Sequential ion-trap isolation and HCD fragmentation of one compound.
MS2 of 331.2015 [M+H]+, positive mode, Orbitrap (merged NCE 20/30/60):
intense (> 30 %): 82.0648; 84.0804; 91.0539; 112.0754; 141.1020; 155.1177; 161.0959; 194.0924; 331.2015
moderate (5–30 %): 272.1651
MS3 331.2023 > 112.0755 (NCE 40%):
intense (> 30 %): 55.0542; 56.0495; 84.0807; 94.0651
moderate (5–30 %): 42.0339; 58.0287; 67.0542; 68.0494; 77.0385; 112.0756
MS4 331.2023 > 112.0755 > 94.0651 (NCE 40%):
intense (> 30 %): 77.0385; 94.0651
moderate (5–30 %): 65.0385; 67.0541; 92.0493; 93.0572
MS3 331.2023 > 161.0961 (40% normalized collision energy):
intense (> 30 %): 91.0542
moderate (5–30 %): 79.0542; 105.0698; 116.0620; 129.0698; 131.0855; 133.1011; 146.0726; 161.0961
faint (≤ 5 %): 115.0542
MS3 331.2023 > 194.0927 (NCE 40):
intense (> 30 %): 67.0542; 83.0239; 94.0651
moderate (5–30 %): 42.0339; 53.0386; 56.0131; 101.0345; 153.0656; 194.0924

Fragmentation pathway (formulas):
C19H27N2O3+ -(C13H17NO2)-> C6H10NO+ -(H2O)-> C6H8N+
C19H27N2O3+ -(C8H14N2O2)-> C11H13O+
FORMULA: C19H26N2O3
SMILES: CNC(=O)C1CCN(C(=O)COc2ccc3c(c2)CCCC3)CC1
